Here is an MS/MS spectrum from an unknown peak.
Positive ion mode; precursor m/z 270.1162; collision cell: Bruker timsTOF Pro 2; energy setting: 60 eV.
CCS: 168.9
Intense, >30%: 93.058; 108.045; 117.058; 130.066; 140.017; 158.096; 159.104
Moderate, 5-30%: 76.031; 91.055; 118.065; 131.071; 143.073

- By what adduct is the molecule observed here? [M+H]+
- Formula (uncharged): C13H19NO3S
- Structure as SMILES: CCS(=O)(=O)c1ccc(NC2CCCC2O)cc1
